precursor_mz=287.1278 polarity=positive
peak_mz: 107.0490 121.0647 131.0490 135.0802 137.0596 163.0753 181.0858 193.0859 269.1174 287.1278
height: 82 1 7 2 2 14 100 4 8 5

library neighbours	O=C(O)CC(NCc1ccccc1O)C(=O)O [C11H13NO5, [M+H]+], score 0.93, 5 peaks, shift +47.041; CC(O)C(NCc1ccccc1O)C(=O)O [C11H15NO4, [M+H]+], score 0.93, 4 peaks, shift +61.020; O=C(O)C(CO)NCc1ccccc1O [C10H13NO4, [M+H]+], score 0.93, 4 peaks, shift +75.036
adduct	[M+H]+
formula	C17H18O4
fragments	181.0858 C10H13O3+, 163.0753 C10H11O2+, 107.0490 C7H7O+
diagnostic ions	107.0490 = hydroxybenzyl
smiles	COc1cccc(OC)c1C(=O)CCc1ccc(O)cc1
instrument	Orbitrap ID-X
collision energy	20% (normalized)
